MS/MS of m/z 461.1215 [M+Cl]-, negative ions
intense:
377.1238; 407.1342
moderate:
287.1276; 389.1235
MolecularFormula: C20H26O10. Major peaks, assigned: 407.1342 C20H23O9-, 389.1235 C20H21O8-, 377.1238 C19H21O8-. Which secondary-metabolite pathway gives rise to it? Terpenoids / Triterpenoids / Quassinoids. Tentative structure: CC1=CC(=O)C(O)C2(C)C1CC1OC(=O)C(O)C3(O)C4(CO)OCC13C2C(O)C4O. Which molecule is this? yadanziolide A. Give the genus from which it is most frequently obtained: Brucea. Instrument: Orbitrap ID-X. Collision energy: 30% (normalized).
